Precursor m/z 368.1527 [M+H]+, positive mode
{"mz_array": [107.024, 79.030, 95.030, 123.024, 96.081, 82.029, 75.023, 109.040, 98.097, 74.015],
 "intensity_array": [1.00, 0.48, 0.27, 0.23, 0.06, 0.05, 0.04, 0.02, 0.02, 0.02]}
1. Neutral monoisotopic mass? 367.1445
2. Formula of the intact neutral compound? C19H18FN5O2
3. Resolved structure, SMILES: O=C(c1cncnc1)N1CCCCCC1c1noc(-c2ccc(F)cc2)n1
4. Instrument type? Bruker timsTOF Pro 2
5. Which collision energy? 60 eV
6. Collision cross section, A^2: 194.7
